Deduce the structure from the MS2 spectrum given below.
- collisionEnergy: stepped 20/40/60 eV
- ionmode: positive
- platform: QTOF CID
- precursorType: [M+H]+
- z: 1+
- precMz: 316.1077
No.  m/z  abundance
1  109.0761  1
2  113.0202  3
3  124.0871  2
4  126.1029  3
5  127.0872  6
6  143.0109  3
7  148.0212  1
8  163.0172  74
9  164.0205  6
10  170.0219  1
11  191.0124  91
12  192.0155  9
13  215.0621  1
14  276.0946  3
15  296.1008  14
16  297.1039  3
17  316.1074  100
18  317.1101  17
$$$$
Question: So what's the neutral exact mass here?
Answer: 315.0995
Question: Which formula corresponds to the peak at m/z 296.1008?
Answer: C14H13F3N3O+
Question: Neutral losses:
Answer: FH (hydrogen fluoride) to 296.1008
Question: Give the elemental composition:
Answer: C14H13F4N3O
Question: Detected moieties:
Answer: amide, benzene ring, pyrazole, trifluoromethyl, aryl fluoride
Question: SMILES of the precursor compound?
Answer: Cc1nn(C)c(NC(=O)c2ccc(F)cc2C(F)(F)F)c1C
